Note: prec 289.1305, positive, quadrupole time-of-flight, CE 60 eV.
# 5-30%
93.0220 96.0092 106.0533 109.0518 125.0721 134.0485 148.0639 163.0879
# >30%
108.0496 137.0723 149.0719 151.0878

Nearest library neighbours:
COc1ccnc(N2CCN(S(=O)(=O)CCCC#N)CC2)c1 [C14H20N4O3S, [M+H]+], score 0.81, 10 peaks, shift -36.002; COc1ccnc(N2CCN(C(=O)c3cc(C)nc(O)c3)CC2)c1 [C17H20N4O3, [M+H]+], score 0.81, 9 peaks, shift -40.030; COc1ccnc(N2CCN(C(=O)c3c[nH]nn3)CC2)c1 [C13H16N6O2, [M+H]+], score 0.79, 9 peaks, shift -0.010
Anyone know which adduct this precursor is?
[M+H]+
Formulas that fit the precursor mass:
C14H16N4O3 (+3.4 ppm), C12H13FN8 (-5.2 ppm), C9H16F4N4O2 (+7.9 ppm), C14H19ClF2N2 (+9.5 ppm), C11H17F5N2O (-10.0 ppm); 29 CHNOPSFCl formulas within 10 ppm
Best-fit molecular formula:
C14H16N4O3
Any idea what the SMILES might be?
COc1ccnc(N2CCN(C(=O)c3ccon3)CC2)c1
